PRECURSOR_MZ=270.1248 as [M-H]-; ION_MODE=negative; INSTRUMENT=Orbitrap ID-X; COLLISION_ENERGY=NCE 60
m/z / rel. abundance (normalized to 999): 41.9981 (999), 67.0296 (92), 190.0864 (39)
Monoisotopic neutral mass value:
271.1321
Major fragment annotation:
67.0296 C3H3N2-; 41.9981 CNO-
Which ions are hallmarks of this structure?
41.9981 = cyanate
Give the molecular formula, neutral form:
C15H17N3O2
What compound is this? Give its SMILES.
CC1(C)COc2ccc(C(=O)NCc3ccn[nH]3)cc21
